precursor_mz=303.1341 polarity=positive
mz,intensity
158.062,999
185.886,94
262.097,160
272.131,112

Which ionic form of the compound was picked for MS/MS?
[M+H]+
Mass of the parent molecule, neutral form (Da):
302.1267
Provide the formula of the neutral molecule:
C16H18N2O4
Peak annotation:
272.131 C16H18NO3+; 158.062 C10H8NO+
Which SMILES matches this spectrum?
C(=O)(Cn1ccc2ccccc2c1=O)N(C)C1COCC1O
MS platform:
Bruker timsTOF Pro 2
CE:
stepped 20/40/60 eV
CCS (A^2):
234.7
